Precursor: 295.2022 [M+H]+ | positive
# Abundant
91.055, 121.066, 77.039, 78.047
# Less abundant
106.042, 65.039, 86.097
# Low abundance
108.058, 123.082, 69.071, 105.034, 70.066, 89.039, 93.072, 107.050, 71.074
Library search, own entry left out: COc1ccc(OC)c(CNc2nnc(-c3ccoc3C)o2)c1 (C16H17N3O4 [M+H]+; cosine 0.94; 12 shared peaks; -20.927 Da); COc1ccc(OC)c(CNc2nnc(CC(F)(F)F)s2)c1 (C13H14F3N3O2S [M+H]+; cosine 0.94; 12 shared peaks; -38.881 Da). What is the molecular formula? C16H26N2O3. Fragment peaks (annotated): 121.066 C8H9O+; 91.055 C7H7+; 77.039 C6H5+. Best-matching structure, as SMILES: c1(CN(C)C(=O)C(N)C(C)(C)C)cc(OC)ccc1OC. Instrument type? Bruker timsTOF Pro 2. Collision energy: 60 eV. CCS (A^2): 170.2.
